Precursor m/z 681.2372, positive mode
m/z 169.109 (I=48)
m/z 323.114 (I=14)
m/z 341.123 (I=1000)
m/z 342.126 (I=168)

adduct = [2M+H]+
formula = C15H15F3N4O2
precursor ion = C30H31F6N8O4+
fragments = 169.109 C7H13N4O+
name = 5-{1-[2-(2,4,5-trifluorophenyl)acetyl]piperidin-3-yl}-2,3-dihydro-1H-1,2,4-triazol-3-one
smiles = O=C(Cc1cc(F)c(F)cc1F)N1CCCC(c2nc(=O)[nH][nH]2)C1
instrument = Bruker timsTOF Pro 2
collision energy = 40 eV
ccs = 229.0
